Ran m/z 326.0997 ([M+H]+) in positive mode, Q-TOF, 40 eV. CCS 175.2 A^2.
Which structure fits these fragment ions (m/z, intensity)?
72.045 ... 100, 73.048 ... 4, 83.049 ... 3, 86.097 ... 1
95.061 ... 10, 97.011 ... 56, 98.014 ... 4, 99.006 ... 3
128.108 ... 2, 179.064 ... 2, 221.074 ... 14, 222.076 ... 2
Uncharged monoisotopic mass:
325.0919
Formulas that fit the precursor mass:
C14H19N3O2S2 (+1.7 ppm), C11H20FN3O3S2 (-1.8 ppm), C12H24NO3PS2 (-3.4 ppm), C22H12FNO (+6.6 ppm); 61 CHNOPSFCl formulas within 10 ppm
Top-ranked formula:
C14H19N3O2S2
Note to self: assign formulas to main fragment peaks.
97.011 C5H5S+, 72.045 C3H6NO+
functional_groups:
amide, thioether, thiophene
Best-matching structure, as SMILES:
CC(C)C(Sc1nnc(Cc2cccs2)o1)C(=O)N(C)C
